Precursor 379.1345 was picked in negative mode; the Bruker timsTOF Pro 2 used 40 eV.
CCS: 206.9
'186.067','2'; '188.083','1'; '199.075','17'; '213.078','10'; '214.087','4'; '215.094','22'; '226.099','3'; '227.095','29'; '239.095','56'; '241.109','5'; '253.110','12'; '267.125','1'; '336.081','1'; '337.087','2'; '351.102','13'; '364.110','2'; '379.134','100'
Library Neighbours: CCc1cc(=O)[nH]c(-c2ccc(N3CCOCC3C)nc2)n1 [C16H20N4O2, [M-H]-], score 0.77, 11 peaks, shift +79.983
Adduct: [M-H]-
Formula: C21H21ClN4O
Precursor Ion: C21H20ClN4O-
Fragments: 351.102 C19H16ClN4O-, 253.110 C14H13N4O-, 241.109 C13H13N4O-, 239.095 C13H11N4O-, 215.094 C11H11N4O-, 214.087 C11H10N4O-, 213.078 C11H9N4O-
Smiles: CCc1cc(=O)[nH]c(-c2ccc(N3CCCC3c3ccc(Cl)cc3)nc2)n1
